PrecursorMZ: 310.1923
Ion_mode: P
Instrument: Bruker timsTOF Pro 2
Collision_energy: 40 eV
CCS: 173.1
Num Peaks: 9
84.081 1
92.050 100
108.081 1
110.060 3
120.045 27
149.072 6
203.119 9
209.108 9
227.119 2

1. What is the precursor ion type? [M+H]+
2. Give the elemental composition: C19H23N3O
3. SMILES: c1(C)cccc(NC2CCN(C(=O)c3cccc(C)n3)CC2)c1
